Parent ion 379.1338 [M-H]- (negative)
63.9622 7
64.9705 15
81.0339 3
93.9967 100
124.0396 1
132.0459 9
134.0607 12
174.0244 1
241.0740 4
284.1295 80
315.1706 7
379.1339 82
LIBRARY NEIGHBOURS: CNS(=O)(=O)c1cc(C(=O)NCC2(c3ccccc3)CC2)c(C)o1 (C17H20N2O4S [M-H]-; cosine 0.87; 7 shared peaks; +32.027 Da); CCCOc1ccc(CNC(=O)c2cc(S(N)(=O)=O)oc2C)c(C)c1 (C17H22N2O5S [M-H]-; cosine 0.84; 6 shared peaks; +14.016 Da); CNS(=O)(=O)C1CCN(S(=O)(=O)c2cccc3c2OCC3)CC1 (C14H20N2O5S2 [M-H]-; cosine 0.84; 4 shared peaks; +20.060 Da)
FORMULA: C18H24N2O5S
FRAGMENTS: 284.1295 C17H18NO3-; 134.0607 C8H8NO-; 132.0459 C8H6NO-; 93.9967 CH4NO2S-; 81.0339 C5H5O-; 64.9705 HO2S-; 63.9622 O2S-
SMILES: CCCOc1ccc(CNC(=O)c2cc(S(=O)(=O)NC)oc2C)c(C)c1
INSTRUMENT: Bruker timsTOF Pro 2
COLLISION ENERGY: 20/40/60 eV combined
CCS: 209.6
